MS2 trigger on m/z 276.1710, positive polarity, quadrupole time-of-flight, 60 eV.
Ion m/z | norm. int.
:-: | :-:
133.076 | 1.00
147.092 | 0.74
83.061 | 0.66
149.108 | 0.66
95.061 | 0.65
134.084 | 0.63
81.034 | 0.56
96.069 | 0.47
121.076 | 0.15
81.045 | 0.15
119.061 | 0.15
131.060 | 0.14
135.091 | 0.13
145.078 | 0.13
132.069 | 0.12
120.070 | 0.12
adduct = [M+H]+
formula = C15H21N3O2
groups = secondary amine; furan; imidazole
smiles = Cn1ccnc1C(NCc1ccco1)C1CCOCC1
name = [(furan-2-yl)methyl][(1-methyl-1H-imidazol-2-yl)(oxan-4-yl)methyl]amine
